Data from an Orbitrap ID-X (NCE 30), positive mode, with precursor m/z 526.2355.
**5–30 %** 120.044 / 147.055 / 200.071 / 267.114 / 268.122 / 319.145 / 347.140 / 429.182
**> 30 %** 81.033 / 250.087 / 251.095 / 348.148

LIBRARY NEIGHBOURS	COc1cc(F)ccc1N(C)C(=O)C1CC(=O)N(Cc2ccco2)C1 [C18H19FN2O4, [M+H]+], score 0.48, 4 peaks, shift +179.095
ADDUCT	[M+H]+
NEUTRAL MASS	525.2264
FORMULA	C31H31N3O5
CLASS	Organoheterocyclic compounds > Diazanaphthalenes > Benzodiazines
SMILES	COc1ccc(C2Nc3ccccc3C(=O)N2Cc2ccco2)cc1COc1c(C)cc(NC(C)=O)cc1C
